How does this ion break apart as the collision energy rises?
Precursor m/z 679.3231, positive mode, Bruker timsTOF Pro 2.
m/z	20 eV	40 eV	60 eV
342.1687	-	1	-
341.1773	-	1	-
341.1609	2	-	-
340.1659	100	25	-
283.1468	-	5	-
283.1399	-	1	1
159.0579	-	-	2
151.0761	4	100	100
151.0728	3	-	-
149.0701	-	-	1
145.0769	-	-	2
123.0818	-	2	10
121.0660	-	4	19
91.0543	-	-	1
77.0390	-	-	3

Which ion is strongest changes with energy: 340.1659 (C19H22N3O3+) at the low end, 151.0761 (C9H11O2+) at the high end.
Which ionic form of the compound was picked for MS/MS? [2M+H]+
Fragment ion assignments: 340.1659 C19H22N3O3+; 151.0761 C9H11O2+; 123.0818 C8H11O+; 121.0660 C8H9O+
Elemental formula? C19H21N3O3
SMILES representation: COc1ccc(OC)c(CN(C)C(=O)c2nc(C)n3ccccc23)c1
Compound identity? N-[(2,5-dimethoxyphenyl)methyl]-N,3-dimethylimidazo[1,5-a]pyridine-1-carboxamide
